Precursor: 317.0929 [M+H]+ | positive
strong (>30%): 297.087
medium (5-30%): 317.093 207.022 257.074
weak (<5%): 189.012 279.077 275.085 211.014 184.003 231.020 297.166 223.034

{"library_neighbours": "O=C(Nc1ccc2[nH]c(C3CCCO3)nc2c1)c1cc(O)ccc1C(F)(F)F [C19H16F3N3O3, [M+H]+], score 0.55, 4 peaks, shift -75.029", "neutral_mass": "316.0857", "formula": "C14H15F3N2OS", "fragments": "297.087 C14H15F2N2OS+, 257.074 C14H13N2OS+", "rdbe": "7", "smiles": "OCC1CCN(c2nc3c(C(F)(F)F)cccc3s2)CC1", "instrument": "Orbitrap ID-X", "collision_energy": "NCE 45"}
